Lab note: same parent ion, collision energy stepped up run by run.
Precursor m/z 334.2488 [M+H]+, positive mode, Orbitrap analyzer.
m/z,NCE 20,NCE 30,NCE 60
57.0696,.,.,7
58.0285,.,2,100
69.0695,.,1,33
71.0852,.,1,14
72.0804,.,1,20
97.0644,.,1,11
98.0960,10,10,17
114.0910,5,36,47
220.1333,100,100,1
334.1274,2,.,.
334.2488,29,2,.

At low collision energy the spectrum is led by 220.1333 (C13H18NO2+); at high energy, 58.0285 (C2H4NO+) takes over.
Question: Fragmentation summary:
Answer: 220.1333 C13H18NO2+; 114.0910 C6H12NO+; 98.0960 C6H12N+; 97.0644 C6H9O+; 72.0804 C4H10N+; 71.0852 C5H11+; 69.0695 C5H9+; 58.0285 C2H4NO+
Question: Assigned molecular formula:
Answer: C19H31N3O2
Question: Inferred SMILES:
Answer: N(Cc1ccc(OCC(=O)NC(C)(C)C)cc1)CC1CCNCC1
